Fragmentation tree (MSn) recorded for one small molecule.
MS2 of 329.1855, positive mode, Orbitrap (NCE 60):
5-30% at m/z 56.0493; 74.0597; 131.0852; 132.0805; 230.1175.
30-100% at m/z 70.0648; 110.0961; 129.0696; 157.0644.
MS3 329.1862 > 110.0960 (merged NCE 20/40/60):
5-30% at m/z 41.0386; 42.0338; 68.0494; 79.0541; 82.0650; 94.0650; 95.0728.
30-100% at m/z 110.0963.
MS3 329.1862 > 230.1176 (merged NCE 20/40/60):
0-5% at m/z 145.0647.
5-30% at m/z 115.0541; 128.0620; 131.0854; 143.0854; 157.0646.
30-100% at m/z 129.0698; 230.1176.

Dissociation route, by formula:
C19H25N2O3+ -(C12H13NO3)-> C7H12N+
C19H25N2O3+ -(C5H9NO)-> C14H16NO2+
What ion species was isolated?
[M+H]+
From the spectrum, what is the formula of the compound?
C19H24N2O3
Report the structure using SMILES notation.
CN(CC(O)CN1C(=O)CC2(CCc3ccccc32)C1=O)C1CC1
